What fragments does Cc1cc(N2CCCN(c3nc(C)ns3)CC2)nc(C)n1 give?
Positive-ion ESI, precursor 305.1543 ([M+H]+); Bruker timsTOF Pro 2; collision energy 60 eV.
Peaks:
80.050:15[C5H6N+] 86.006:17 107.061:69[C6H7N2+] 108.068:66[C6H8N2+] 109.076:17[C6H9N2+] 113.017:63[C4H5N2S+] 123.092:15 124.088:12[C6H10N3+] 136.087:100[C7H10N3+] 141.049:15[C6H9N2S+] 148.087:23[C8H10N3+] 149.085:11 150.103:24[C8H12N3+] 162.103:33[C9H12N3+] 164.119:23[C9H14N3+] 232.156:12
Ion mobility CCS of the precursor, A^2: 165.5
